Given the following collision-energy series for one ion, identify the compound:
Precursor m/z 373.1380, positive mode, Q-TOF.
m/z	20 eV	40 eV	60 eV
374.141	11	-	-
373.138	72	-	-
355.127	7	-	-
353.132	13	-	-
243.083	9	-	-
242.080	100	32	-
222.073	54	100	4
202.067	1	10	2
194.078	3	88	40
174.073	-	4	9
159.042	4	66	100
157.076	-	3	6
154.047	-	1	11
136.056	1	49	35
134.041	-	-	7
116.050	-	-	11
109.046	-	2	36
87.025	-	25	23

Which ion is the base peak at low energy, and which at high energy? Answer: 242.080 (C12H11F3NO+) and 159.042 (C8H6F3+), respectively.
ADDUCT	[M+H]+
FRAGMENTS	353.132 C17H19F2N2O4+; 242.080 C12H11F3NO+; 159.042 C8H6F3+
FORMULA	C17H19F3N2O4
SMILES	CC(C)(C(=O)O)C(=O)NC1CC(=O)N(Cc2ccccc2C(F)(F)F)C1
